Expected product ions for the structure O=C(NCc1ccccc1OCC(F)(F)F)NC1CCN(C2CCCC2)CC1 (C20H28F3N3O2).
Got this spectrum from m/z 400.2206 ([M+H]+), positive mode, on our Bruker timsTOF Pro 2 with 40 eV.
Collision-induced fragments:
**FAINT, ≤ 5 %** 315.1317
**MODERATE, 5–30 %** 84.0809, 127.0870, 169.1703, 189.0523, 400.2196
**INTENSE, > 30 %** 152.1437, 195.1496
CCS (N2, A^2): 189.8
